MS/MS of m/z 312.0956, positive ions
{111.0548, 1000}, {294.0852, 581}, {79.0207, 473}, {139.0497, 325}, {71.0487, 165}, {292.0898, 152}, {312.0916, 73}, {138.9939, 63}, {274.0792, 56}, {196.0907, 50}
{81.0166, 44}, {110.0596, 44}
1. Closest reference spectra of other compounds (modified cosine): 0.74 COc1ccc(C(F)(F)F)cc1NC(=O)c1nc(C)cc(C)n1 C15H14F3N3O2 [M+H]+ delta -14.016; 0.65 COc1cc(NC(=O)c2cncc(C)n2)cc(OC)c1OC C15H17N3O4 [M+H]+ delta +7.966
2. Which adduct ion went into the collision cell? [M+H]+
3. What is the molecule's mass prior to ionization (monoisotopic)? 311.0882
4. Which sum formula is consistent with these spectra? C14H12F3N3O2
5. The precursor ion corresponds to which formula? C14H13F3N3O2+
6. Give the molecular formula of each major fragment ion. 294.0852 C14H11F3N3O+, 292.0898 C14H12F2N3O2+
7. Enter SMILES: COc1ccc(C(F)(F)F)cc1NC(=O)c1cncc(C)n1
8. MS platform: Orbitrap ID-X
9. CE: 30% (normalized)
